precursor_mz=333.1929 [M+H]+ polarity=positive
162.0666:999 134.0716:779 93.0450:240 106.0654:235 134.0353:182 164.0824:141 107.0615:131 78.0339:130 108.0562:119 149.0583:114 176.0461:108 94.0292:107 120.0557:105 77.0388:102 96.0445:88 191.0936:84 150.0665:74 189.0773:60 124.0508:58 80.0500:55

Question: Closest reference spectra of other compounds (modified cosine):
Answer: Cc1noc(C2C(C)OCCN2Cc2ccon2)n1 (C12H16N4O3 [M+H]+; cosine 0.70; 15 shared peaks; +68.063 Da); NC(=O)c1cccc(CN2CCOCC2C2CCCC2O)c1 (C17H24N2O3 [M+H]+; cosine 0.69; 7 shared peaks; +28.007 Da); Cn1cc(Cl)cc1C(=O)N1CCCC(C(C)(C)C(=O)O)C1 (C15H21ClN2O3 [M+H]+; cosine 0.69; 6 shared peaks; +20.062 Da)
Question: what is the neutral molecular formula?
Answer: C17H24N4O3
Question: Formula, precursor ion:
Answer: C17H25N4O3+
Question: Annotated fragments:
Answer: 176.0461 C8H6N3O2+, 164.0824 C8H10N3O+, 162.0666 C8H8N3O+, 134.0716 C7H8N3+, 120.0557 C6H6N3+
Question: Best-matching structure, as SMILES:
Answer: CCOC(=O)c1c(C)nn2c(=O)cc(CN(C)C(C)C3CC3)[nH]c12
Question: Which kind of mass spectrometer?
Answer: Bruker timsTOF Pro 2
Question: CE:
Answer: 60 eV
Question: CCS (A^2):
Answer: 181.3
